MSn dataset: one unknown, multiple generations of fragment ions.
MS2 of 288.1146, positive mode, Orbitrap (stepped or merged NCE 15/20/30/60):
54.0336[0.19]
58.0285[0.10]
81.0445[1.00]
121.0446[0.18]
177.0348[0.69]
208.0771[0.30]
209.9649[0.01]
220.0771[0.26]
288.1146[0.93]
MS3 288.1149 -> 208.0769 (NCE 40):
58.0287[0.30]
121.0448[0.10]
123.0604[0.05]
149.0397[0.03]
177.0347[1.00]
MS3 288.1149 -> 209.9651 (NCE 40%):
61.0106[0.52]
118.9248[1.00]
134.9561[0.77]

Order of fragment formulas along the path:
C15H15FN3O2+ -(C4H4N2)-> C11H11FNO2+
Adduct	[M+H]+
Formula	C15H14FN3O2
Smiles	Cc1c(C(=O)N(C)Cc2cn[nH]c2)oc2ccc(F)cc12
